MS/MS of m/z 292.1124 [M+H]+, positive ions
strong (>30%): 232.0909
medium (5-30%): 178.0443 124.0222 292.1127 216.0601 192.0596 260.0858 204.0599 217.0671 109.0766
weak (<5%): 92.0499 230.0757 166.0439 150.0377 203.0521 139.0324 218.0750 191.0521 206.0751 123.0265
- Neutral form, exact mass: 291.1041
- Deduce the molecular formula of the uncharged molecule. C14H17N3O2S
- Which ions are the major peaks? 260.0858 C13H14N3OS+, 232.0909 C12H14N3S+, 230.0757 C12H12N3S+, 216.0601 C11H10N3S+, 204.0599 C10H10N3S+, 192.0596 C9H10N3S+, 178.0443 C8H8N3S+, 166.0439 C7H8N3S+
- What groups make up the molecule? ester; methoxy; thiophene
- Top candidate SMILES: COC(=O)C1CCc2nnc(-c3ccc(C)s3)n2CC1
- Which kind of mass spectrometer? Bruker timsTOF Pro 2
- Collision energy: 40 eV
- CCS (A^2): 166.2
